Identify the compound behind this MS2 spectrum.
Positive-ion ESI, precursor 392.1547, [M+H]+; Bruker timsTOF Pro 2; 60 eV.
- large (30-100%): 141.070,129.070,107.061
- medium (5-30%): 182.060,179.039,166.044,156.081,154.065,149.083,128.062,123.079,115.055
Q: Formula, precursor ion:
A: C21H22N5OS+
Q: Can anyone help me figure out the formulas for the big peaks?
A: 182.060 C12H8NO+, 179.039 C7H7N4S+, 156.081 C11H10N+, 154.065 C11H8N+, 149.083 C7H9N4+, 141.070 C11H9+, 129.070 C10H9+, 128.062 C10H8+
Q: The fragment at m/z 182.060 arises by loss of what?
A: C9H14N4S
Q: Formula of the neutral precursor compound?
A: C21H21N5OS
Q: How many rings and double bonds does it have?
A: 14
Q: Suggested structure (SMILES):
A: CCN(C(=O)CSc1nnc2nc(C)cc(C)n12)c1cccc2ccccc12
Q: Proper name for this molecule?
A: 2-({5,7-dimethyl-[1,2,4]triazolo[4,3-a]pyrimidin-3-yl}sulfanyl)-N-ethyl-N-(naphthalen-1-yl)acetamide
